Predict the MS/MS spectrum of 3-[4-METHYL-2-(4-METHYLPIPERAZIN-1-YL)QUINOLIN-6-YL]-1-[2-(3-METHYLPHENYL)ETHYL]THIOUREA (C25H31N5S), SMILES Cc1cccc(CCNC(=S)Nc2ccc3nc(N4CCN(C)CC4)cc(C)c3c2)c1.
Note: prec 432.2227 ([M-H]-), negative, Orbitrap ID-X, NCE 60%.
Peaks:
280.1556, 14; 255.1604, 100 [C15H19N4-]; 211.0977, 4; 197.0948, 74 [C12H11N3-]; 196.0873, 14 [C12H10N3-]; 184.0869, 6 [C11H10N3-]; 171.0793, 35 [C10H9N3-]; 57.9751, 15 [CNS-]
